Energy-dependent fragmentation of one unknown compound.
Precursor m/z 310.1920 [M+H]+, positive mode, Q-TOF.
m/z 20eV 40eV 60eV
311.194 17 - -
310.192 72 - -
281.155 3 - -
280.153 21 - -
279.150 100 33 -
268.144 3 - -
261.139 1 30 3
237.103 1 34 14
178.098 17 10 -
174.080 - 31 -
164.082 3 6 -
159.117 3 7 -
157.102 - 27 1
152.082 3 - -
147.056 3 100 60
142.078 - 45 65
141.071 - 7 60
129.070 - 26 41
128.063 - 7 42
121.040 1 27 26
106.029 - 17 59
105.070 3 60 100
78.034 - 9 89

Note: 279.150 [C18H19N2O+] is the top peak at low CE, replaced by 105.070 [C8H9+] once the energy is high.
- Empirical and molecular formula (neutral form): C19H23N3O
- Identify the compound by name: N-methyl-2-[2-methyl-4-(2-methylphenyl)pyrrolidin-1-yl]pyridine-3-carboxamide
- Give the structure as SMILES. CNC(=O)c1cccnc1N1CC(c2ccccc2C)CC1C
